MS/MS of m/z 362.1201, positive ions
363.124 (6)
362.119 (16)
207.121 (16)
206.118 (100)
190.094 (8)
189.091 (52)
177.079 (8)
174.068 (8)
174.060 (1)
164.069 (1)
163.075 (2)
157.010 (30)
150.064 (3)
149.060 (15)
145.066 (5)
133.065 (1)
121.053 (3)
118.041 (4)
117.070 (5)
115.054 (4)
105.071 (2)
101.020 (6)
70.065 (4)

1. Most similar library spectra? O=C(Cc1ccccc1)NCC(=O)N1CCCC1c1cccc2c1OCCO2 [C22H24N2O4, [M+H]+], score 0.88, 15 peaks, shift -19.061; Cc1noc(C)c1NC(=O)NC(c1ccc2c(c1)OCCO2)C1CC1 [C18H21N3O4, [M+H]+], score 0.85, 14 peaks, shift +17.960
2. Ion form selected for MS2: [M+H]+
3. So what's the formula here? C19H17F2NO4
4. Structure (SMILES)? c1c(F)cc(O)c(C(=O)NC(c2ccc3c(c2)OCCO3)C2CC2)c1F
5. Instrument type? Bruker timsTOF Pro 2
6. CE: 20/40/60 eV combined
7. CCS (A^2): 183.4
